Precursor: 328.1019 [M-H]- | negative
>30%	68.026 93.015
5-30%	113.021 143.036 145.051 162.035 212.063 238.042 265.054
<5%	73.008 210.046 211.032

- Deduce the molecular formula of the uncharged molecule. C16H13F2N5O
- Assign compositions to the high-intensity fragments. 145.051 C7H5N4-; 143.036 C7H3N4-; 113.021 C6H3F2-; 93.015 C6H2F-; 68.026 C2H2N3-
- Structural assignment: CC(NC(=O)c1ccnc(-n2cncn2)c1)c1cc(F)ccc1F
- What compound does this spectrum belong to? N-[1-(2,5-difluorophenyl)ethyl]-2-(1H-1,2,4-triazol-1-yl)pyridine-4-carboxamide
- Instrument: Bruker timsTOF Pro 2
- Collision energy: 60 eV
- Collision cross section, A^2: 177.0
